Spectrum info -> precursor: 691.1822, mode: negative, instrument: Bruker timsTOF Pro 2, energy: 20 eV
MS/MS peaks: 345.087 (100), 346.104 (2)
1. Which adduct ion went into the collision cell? [2M-H]-
2. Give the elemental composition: C15H15ClN6O2
3. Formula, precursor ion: C30H29Cl2N12O4-
4. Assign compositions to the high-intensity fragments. 345.087 C15H14ClN6O2-
